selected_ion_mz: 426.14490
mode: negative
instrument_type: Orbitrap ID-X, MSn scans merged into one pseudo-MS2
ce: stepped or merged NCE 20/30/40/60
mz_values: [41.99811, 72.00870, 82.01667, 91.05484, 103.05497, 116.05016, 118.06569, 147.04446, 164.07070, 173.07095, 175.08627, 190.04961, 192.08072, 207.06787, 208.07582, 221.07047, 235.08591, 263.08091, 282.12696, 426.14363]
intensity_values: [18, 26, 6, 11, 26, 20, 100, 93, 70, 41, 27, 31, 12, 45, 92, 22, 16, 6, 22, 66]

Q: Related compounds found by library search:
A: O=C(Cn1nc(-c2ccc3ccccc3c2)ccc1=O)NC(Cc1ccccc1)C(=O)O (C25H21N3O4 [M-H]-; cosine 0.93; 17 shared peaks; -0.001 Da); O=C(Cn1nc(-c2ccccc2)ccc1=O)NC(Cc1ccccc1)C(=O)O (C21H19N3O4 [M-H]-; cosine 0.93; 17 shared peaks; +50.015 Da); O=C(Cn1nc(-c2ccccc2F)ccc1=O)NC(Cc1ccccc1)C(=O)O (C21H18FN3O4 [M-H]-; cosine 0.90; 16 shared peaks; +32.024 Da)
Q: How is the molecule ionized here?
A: [M-H]-
Q: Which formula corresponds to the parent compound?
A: C25H21N3O4
Q: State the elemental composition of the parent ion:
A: C25H20N3O4-
Q: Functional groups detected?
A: carboxylic acid; amide; benzene ring
Q: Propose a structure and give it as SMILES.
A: O=C(Cn1nc(-c2cccc3ccccc23)ccc1=O)NC(Cc1ccccc1)C(=O)O
